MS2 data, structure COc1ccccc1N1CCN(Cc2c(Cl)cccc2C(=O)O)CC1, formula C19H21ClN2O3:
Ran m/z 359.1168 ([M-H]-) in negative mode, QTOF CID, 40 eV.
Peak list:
dominant (30-100%)	107.0376, 134.0612 [C8H8NO-]
intermediate (5-30%)	118.0298 [C7H4NO-], 122.0603 [C7H8NO-]
minor (0-5%)	111.0002 [C6H4Cl-], 125.0159 [C7H6Cl-], 144.0827 [C10H10N-]
CCS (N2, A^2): 190.0
